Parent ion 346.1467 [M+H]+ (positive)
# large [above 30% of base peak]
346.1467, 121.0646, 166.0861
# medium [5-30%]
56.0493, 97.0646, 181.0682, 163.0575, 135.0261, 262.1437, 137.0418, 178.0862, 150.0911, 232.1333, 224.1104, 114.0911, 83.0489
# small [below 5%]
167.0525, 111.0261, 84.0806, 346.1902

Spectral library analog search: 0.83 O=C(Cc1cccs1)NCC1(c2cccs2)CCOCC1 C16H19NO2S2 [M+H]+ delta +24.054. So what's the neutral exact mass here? 345.1399. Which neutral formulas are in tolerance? C14H24ClN5OS (+1.2 ppm), C19H23NO3S (-1.3 ppm), C12H20FN7O2S (+3.2 ppm), C19H21ClFN3 (-4.0 ppm), C16H24FNO4S (-4.6 ppm); 29 CHNOPSFCl formulas within 5 ppm. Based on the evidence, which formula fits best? C19H23NO3S. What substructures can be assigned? amide; benzene ring; thiophene. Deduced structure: CC(Oc1ccccc1)C(=O)NCC1(c2cccs2)CCOCC1. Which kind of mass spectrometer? Orbitrap ID-X. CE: NCE 20.
